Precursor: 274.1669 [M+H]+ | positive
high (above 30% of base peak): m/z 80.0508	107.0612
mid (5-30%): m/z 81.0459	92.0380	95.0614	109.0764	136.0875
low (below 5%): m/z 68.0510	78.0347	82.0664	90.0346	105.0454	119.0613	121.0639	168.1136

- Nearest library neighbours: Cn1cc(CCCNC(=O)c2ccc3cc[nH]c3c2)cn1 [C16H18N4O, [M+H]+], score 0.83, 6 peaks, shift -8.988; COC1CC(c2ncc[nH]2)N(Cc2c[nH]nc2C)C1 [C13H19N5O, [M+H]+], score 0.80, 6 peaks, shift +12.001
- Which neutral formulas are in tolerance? C14H19N5O (+2.4 ppm), C14H27NS2 (+4.1 ppm), C13H24ClN3O (-4.3 ppm), C8H21F2N5O3 (-5.9 ppm); 10 CHNOPSFCl formulas within 10 ppm
- Provide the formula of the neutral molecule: C14H19N5O
- Which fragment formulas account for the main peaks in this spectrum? 107.0612 C6H7N2+; 95.0614 C5H7N2+; 80.0508 C5H6N+
- Enter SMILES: c1(N(C)Cc2ccc(N)nc2)cc(C)nc(COC)n1
- MS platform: Bruker timsTOF Pro 2
- Which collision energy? 60 eV
- CCS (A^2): 169.6
